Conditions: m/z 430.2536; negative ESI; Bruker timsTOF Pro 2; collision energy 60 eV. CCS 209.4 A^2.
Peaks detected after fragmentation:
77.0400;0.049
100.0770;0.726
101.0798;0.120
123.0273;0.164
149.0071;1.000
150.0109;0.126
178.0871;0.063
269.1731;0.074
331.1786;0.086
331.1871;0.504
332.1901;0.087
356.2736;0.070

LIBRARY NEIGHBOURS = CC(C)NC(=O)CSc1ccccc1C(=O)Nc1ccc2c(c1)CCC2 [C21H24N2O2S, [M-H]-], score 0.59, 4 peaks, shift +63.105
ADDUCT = [M-H]-
FORMULA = C24H37N3O2S
FRAGMENTS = 331.1871 C19H27N2OS-, 149.0071 C8H5OS-, 100.0770 C5H10NO-
NAME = N-{[1-(piperidin-1-yl)cyclohexyl]methyl}-2-({[(propan-2-yl)carbamoyl]methyl}sulfanyl)benzamide
SMILES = CC(C)NC(=O)CSc1ccccc1C(=O)NCC1(N2CCCCC2)CCCCC1
